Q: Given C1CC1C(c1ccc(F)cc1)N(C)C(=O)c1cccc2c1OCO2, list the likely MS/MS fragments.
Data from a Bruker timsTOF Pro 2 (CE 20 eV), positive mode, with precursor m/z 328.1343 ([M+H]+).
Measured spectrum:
109.0458 <3>, 149.0241 <21>, 149.0769 <100>, 328.1354 <4>
Ion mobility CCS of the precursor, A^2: 252.6
